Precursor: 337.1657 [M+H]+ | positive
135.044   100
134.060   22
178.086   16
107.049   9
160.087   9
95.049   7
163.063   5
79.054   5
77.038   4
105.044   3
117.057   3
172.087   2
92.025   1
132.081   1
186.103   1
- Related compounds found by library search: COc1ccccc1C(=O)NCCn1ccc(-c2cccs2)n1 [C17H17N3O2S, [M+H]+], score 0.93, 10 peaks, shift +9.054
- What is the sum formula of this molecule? C19H20N4O2
- Class-specific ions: 135.044 = methylenedioxybenzyl or methoxybenzoyl; 77.038 = phenyl
- Compound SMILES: C(CNC(=O)c1ccccc1OC)n1nc(-c2cccnc2)cc1C
- Instrument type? Orbitrap ID-X
- Which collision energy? NCE 60
